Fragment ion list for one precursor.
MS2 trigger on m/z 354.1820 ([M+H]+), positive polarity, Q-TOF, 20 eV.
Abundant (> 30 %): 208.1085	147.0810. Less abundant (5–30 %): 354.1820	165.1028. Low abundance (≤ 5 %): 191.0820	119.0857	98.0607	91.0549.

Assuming [M+H]+, subtracting the adduct gives 354.1820 - 1.0073 = 353.1747 Da for the neutral.
At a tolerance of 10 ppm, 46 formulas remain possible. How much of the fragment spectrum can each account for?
C13H23N9OS +0.3 ppm, 100%
C17H24FN3O4 -1.0 ppm, 100%
C20H23N3O3 +2.2 ppm, 100%
C18H28NO4P -2.5 ppm, 100%
C19H28ClNO3 -3.0 ppm, 100%
Result: C20H23N3O3 (+2.2 ppm, RDBE 11). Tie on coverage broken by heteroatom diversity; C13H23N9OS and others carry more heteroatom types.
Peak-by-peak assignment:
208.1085 C10H14N3O2+, loss of C10H10O
191.0820 C10H11N2O2+, loss of C10H13NO
165.1028 C9H13N2O+, loss of C11H11NO2
147.0810 C10H11O+, loss of C10H13N3O2
98.0607 C5H8NO+, loss of C15H16N2O2
Rough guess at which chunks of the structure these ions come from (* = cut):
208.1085 *NC(=O)c1c[nH]c(C(=O)N2CCCC2)c1
191.0820 *C(=O)c1c[nH]c(C(=O)N2CCCC2)c1
165.1028 *c1c[nH]c(C(=O)N2CCCC2)c1
147.0810 *C1CCCOc2ccccc21
Formula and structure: C20H23N3O3; O=C(NC1CCCOc2ccccc21)c1c[nH]c(C(=O)N2CCCC2)c1
